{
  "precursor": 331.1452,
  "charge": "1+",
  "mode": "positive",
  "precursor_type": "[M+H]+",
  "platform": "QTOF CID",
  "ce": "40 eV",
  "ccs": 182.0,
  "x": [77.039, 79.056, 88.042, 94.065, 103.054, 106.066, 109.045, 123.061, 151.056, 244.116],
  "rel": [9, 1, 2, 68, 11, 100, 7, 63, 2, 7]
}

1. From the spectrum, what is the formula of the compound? C18H19FN2O3
2. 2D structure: COC(=O)NCc1ccc(NC(=O)CCc2cccc(F)c2)cc1
